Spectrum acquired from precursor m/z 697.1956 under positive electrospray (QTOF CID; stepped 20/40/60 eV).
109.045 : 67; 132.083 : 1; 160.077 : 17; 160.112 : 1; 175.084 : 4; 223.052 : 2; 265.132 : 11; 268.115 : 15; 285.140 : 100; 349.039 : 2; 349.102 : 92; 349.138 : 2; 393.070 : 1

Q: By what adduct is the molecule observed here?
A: [2M+H]+
Q: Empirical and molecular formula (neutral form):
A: C17H17FN2O3S
Q: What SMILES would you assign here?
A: O=C1Cc2ccccc2N1CCNS(=O)(=O)Cc1ccc(F)cc1
